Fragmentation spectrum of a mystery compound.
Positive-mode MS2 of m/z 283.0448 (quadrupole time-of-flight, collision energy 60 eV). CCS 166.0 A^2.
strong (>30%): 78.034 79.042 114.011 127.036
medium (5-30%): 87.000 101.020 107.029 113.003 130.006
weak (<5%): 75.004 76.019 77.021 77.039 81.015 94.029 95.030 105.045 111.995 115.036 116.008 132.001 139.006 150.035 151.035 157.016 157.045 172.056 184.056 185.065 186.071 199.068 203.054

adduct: [M+H]+
formula: C13H9ClF2N2O
smiles: O=C(NCc1ccc(F)cc1F)c1ccncc1Cl
